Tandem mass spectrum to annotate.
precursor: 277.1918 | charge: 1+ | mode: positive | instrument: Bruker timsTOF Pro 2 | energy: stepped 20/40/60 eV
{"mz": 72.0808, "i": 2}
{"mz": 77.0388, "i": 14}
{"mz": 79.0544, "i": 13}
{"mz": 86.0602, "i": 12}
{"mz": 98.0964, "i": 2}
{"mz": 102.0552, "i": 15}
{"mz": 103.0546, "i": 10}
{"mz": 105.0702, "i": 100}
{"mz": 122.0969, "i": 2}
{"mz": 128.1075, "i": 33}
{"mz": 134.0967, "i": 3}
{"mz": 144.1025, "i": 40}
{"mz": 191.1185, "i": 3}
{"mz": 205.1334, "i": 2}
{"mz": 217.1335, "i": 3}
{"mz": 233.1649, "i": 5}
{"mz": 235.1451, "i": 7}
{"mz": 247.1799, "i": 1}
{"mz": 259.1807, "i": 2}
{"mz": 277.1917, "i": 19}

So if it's [M+H]+, the molecule itself is 277.1918 - 1.0073 = 276.1845 Da.
Candidates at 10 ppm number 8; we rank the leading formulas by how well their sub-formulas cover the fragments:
C16H24N2O2 +2.7 ppm, 100%
C13H25FN2O3 -1.4 ppm, 40%
C13H28N2O2S -9.5 ppm, 39%
C9H21FN8O +8.3 ppm, 30%
C9H24N8S +0.2 ppm, 9%
Fragments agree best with C16H24N2O2, which has 6 rings plus double bonds and a +2.7 ppm error.
The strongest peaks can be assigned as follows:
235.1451 C13H19N2O2+, loss of propene (C3H6)
233.1649 C14H21N2O+, loss of C2H4O
144.1025 C7H14NO2+, loss of C9H11N
128.1075 C7H14NO+, loss of C9H11NO
105.0702 C8H9+, loss of C8H16N2O2
103.0546 C8H7+, loss of C8H18N2O2
86.0602 C4H8NO+, loss of C12H17NO
79.0544 C6H7+, loss of C10H18N2O2
77.0388 C6H5+, loss of C10H20N2O2; phenyl
Give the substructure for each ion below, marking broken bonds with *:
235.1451 *N(CC(=O)NCc1cccc(C)c1)C1COC1
233.1649 *C(*)N(CC(=O)NCc1cccc(C)c1)C(C)C
128.1075 *CN(C(C)C)C1COC1
105.0702 *Cc1cccc(C)c1
Formula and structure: C16H24N2O2; Cc1cccc(CNC(=O)CN(C(C)C)C2COC2)c1
